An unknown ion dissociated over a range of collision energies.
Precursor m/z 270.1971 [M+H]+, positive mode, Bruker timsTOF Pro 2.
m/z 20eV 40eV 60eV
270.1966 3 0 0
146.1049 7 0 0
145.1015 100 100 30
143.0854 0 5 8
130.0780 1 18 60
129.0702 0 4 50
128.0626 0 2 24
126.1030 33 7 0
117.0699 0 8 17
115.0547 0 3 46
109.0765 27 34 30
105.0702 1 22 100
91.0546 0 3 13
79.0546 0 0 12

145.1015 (C11H13+) is most intense at low collision energy but is overtaken by 105.0702 (C8H9+) at high collision energy.
1. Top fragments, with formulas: 145.1015 C11H13+, 130.0780 C10H10+, 129.0702 C10H9+, 128.0626 C10H8+, 126.1030 C6H12N3+, 117.0699 C9H9+, 115.0547 C9H7+, 109.0765 C6H9N2+
2. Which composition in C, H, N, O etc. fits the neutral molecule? C17H23N3
3. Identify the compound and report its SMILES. Cc1ccc2c(c1)C(NCc1c(C)n[nH]c1C)CCC2
4. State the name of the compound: (1R)-N-[(3,5-dimethyl-1H-pyrazol-4-yl)methyl]-7-methyl-1,2,3,4-tetrahydronaphthalen-1-amine
